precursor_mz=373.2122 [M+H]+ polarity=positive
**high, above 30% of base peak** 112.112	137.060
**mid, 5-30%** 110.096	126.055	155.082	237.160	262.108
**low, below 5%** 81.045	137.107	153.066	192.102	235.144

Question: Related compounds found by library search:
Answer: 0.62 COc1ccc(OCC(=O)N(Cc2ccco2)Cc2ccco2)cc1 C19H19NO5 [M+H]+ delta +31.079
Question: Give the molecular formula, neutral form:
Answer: C21H28N2O4
Question: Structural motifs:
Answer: amide, lactam, methoxy, benzene ring
Question: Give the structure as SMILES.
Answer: COc1ccc2c(c1)OCCN(C(=O)C1CC(=O)N(C3CCCCC3)C1)C2
Question: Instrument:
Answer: Orbitrap ID-X
Question: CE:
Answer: 30% (normalized)
